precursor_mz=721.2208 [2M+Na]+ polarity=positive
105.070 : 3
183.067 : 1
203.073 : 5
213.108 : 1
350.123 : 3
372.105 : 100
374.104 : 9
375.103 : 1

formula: C18H20FNO3S
smiles: Cc1cccc(CS(=O)(=O)CC(=O)N(C)Cc2ccccc2F)c1
instrument: Bruker timsTOF Pro 2
collision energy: stepped 20/40/60 eV
ccs: 264.2
